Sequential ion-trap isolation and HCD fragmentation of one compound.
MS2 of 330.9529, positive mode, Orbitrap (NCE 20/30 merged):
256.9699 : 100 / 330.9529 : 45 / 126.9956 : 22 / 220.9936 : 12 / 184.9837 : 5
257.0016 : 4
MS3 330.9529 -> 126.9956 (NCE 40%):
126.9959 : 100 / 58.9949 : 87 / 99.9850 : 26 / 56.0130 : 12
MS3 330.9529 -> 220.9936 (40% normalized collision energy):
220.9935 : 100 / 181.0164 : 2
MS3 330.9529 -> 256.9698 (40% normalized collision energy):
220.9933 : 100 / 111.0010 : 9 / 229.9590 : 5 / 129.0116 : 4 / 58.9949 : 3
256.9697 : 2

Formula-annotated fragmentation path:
C12H9Cl2N2OS2+ -(C8H6Cl2S)-> C4H3N2OS+
C12H9Cl2N2OS2+ -(C2H3ClOS)-> C10H6ClN2S+
C12H9Cl2N2OS2+ -(C2H2OS)-> C10H7Cl2N2S+
Which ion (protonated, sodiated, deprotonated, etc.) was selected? [M+H]+
Identify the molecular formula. C12H8Cl2N2OS2
Common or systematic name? 2-(2,4-dichlorophenyl)-3-(1,3-thiazol-2-yl)-1,3-thiazolidin-4-one
Molecular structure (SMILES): O=C1CSC(c2ccc(Cl)cc2Cl)N1c1nccs1
